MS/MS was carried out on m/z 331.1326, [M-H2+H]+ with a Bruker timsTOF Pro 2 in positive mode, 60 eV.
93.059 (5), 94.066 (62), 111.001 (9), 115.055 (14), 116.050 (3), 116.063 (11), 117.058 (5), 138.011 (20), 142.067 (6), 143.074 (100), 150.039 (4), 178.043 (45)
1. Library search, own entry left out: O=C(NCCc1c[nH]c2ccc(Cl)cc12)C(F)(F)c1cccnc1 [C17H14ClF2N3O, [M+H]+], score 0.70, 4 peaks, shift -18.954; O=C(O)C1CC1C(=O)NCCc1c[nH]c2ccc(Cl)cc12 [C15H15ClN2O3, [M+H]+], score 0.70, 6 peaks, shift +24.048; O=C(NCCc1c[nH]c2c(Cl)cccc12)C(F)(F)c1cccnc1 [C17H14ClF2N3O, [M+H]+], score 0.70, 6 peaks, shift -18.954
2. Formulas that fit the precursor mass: C14H21F5O3 (-0.3 ppm), C17H21ClN4O (+1.8 ppm), C17H29ClS2 (+3.2 ppm), C12H23F3N2O3S (+8.5 ppm); 59 CHNOPSFCl formulas within 10 ppm
3. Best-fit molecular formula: C17H21ClN4O
4. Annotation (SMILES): Cn1cccc1CNC(=O)NC1CCN(c2ccc(Cl)cc2)C1
